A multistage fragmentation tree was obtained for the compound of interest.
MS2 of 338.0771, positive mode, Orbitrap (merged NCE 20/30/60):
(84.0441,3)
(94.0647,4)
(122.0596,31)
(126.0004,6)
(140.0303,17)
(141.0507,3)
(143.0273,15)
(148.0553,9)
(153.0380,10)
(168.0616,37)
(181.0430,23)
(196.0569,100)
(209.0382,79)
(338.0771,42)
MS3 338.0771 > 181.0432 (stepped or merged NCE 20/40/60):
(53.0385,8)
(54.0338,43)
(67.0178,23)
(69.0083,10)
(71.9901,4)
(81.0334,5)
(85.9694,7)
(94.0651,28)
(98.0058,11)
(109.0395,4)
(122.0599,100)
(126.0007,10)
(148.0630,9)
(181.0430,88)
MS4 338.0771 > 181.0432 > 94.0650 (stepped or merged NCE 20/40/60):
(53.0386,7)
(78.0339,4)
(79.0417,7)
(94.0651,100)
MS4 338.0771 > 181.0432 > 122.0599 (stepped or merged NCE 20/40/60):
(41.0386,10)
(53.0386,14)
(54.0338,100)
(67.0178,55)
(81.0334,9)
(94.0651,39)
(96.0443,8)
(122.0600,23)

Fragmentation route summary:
C15H14F2N3O2S+ -(C7H5F2NO)-> C8H9N2OS+ -(CHNS)-> C7H8NO+
Q: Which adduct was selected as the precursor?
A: [M+H]+
Q: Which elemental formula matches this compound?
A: C15H13F2N3O2S
Q: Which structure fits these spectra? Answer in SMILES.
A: Cc1cc(=O)n2c(n1)SCC2CC(=O)Nc1ccc(F)c(F)c1
